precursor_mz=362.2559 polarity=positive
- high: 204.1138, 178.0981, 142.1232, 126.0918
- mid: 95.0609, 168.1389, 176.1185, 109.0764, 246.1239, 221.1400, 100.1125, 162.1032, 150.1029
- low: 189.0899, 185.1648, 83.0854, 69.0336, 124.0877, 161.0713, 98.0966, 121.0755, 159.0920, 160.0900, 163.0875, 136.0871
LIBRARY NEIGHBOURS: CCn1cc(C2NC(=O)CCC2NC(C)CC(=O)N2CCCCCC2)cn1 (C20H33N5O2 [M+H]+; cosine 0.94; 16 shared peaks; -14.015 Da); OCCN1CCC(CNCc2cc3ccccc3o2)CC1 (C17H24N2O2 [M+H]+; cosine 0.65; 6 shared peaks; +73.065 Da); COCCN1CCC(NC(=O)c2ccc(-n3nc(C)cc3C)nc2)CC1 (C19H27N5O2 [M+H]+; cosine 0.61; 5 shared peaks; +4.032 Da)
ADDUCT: [M+H]+
NEUTRAL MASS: 361.2478
FORMULA: C19H31N5O2
FRAGMENTS: 204.1138 C11H14N3O+; 178.0981 C9H12N3O+; 176.1185 C10H14N3+; 168.1389 C10H18NO+; 142.1232 C8H16NO+; 126.0918 C7H12NO+; 109.0764 C6H9N2+; 95.0609 C5H7N2+
SMILES: CC(CC(=O)N1CCCCCC1)NC1CCC(=O)NC1c1cnn(C)c1
INSTRUMENT: Bruker timsTOF Pro 2
COLLISION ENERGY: 40 eV
CCS: 196.1
